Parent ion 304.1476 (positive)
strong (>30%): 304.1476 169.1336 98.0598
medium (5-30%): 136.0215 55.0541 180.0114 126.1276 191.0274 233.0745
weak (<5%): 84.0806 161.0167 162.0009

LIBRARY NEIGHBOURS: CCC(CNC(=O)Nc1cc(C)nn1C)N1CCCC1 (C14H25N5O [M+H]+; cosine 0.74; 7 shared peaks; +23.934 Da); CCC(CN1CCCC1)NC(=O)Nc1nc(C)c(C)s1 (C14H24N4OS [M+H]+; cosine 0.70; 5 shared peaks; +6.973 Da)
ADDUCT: [M+H]+
FORMULA: C16H21N3OS
FRAGMENTS: 233.0745 C12H13N2OS+; 191.0274 C9H7N2OS+; 169.1336 C9H17N2O+; 136.0215 C7H6NS+; 126.1276 C8H16N+; 98.0598 C5H8NO+; 84.0806 C5H10N+; 55.0541 C4H7+
GROUPS: amide, tertiary amine, benzene ring, pyrrolidine, thiazole
SMILES: O=C(NCCCCN1CCCC1)c1nc2ccccc2s1
INSTRUMENT: Orbitrap ID-X
COLLISION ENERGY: NCE 20/45/60 merged
